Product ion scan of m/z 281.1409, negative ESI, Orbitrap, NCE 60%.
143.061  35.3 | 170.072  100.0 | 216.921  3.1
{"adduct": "[M-H]-", "neutral_mass": "282.1481", "candidate_formulas": "C16H18N4O (+0.4 ppm), C12H23FO6 (+1.1 ppm), C13H27FOS2 (-2.0 ppm), C8H22N6O3S (+2.7 ppm), C13H19FN4O2 (-3.6 ppm); 7 CHNOPSFCl formulas within 5 ppm", "formula": "C16H18N4O", "precursor_ion": "C16H17N4O-", "fragments": "170.072 C10H8N3-", "smiles": "CC1(NC(=O)Nc2cnc(-c3ccccc3)nc2)CCC1"}
